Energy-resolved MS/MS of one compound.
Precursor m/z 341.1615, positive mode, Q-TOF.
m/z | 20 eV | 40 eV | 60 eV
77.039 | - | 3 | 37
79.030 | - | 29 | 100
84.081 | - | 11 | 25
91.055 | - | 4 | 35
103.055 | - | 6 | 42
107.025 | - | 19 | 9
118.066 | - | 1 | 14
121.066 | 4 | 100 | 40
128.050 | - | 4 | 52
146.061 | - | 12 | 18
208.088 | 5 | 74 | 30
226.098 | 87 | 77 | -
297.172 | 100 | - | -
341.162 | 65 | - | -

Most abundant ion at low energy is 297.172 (C17H21N4O+); at high energy it is 79.030 (C4H3N2+).
Adduct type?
[M+H]+
Determine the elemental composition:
C18H20N4O3
Propose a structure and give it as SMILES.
O=C(O)c1cnc(C(=O)Nc2ccc(CCN3CCCC3)cc2)cn1
